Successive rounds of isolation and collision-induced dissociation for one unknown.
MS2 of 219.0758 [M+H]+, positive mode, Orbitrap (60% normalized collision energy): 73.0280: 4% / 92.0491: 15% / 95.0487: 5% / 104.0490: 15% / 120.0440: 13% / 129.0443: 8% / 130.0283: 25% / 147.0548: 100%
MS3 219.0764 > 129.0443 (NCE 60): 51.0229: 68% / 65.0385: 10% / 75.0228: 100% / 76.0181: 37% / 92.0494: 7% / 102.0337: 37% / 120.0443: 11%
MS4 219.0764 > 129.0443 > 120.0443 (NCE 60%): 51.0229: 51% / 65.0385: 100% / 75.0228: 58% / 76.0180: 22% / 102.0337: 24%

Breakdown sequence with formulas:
C11H11N2O3+ -(C3H6O3)-> C8H5N2+
What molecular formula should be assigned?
C11H10N2O3
Chemical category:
Organoheterocyclic compounds > Diazanaphthalenes
Structure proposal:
O=C(O)CCn1cnc2ccccc2c1=O
